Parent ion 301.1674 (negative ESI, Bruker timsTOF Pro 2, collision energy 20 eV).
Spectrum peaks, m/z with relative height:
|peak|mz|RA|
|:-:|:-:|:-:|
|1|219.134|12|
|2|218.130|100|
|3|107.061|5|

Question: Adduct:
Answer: [M-H]-
Question: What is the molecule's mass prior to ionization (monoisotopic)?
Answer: 302.1743
Question: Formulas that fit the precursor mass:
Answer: C16H22N4O2 (+1.3 ppm), C13H26ClF3N2 (+3.4 ppm), C14H27N2O3P (-4.1 ppm), C10H24F2N4O4 (-6.2 ppm), C14H21F3N4 (+9.4 ppm); 16 CHNOPSFCl formulas within 10 ppm
Question: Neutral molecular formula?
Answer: C16H22N4O2
Question: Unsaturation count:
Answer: 8
Question: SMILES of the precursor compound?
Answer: C1(NC(=O)N2CCCC(C(=O)Nc3ccc(C)cn3)C2)CC1
